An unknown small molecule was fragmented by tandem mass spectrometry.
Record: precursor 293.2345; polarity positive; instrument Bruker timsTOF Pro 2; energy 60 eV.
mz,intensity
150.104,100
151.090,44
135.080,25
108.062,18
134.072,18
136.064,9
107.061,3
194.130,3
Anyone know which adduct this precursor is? [M+H]+. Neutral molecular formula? C16H28N4O. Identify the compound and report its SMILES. CC(C)c1cc(C(=O)NCCN2CCCCC2C)nn1C.
